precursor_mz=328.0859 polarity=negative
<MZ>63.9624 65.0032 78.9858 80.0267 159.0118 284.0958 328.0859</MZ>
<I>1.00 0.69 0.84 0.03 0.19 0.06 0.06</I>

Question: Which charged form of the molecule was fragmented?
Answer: [M-H]-
Question: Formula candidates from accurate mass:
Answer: C14H19NO6S (-0.4 ppm), C10H15F4N5OS (-0.5 ppm), C16H16N3O3P (+0.8 ppm), C8H17F5N3O3P (+1.2 ppm); 29 CHNOPSFCl formulas within 5 ppm
Question: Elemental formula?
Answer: C14H19NO6S
Question: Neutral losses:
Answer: CO2 (carbon dioxide) to 284.0958
Question: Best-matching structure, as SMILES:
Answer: Cc1oc(C(=O)N2CCCCC2CC(=O)O)cc1S(C)(=O)=O
Question: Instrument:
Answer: Orbitrap ID-X, MSn scans merged into one pseudo-MS2
Question: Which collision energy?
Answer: stepped or merged NCE 20/30/40/60
